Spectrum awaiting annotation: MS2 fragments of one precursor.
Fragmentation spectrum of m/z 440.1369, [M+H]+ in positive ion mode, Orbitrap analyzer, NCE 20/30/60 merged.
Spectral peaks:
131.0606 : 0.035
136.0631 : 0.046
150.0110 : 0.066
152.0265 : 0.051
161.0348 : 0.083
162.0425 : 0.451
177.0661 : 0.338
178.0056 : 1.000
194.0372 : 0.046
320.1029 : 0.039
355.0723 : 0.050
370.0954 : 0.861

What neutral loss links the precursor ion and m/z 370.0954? C4H6O
Determine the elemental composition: C23H22ClN3O4
How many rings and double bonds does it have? 14
Functional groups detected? amide; lactam; benzene ring; aryl chloride
Give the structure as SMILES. Cc1onc(-c2ccccc2Cl)c1C(=O)Nc1ccc2c(c1)OCC(C)(C)C(=O)N2C
